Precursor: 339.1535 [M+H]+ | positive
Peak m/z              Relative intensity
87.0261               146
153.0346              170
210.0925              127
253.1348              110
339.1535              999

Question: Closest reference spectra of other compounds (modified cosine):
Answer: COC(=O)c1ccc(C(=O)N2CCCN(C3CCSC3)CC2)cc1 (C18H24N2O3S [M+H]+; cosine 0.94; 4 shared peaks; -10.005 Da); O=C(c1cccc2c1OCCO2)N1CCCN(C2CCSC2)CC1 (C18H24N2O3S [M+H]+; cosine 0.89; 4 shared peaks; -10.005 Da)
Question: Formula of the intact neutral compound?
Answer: C17H23FN2O2S
Question: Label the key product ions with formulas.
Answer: 253.1348 C13H18FN2O2+, 210.0925 C11H13FNO2+, 153.0346 C8H6FO2+, 87.0261 C4H7S+
Question: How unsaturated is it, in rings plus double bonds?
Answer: 7
Question: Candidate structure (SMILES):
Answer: COc1ccc(C(=O)N2CCCN(C3CCSC3)CC2)cc1F
Question: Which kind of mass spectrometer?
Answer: Orbitrap ID-X
Question: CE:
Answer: NCE 20%
